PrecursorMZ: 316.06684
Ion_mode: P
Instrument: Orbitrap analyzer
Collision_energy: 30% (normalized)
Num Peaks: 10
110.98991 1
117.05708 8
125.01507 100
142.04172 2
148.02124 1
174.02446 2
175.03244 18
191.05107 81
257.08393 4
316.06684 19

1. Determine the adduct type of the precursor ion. [M+H]+
2. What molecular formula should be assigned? C16H14ClN3S
3. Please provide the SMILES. Nn1cc(-c2ccccc2)nc1SCc1ccccc1Cl
